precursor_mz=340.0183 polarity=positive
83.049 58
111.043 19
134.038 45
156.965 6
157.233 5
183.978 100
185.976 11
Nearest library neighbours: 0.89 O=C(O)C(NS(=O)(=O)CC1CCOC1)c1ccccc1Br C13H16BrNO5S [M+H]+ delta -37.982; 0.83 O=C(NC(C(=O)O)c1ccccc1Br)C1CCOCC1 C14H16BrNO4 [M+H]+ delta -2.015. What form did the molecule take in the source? [M+H]+. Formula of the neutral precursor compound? C14H14BrNO4. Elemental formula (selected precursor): C14H15BrNO4+. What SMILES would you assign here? O=C(O)C(NC(=O)C1C2COCC21)c1ccccc1Br. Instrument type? Bruker timsTOF Pro 2. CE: 40 eV. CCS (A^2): 166.2.
